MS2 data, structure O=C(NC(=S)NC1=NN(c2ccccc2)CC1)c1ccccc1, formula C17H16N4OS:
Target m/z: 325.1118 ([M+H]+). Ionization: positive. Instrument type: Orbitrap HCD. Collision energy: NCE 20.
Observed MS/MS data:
325.112 498
220.054 999
204.059 272
179.027 97
145.076 131
106.065 87
105.033 228
101.016 127
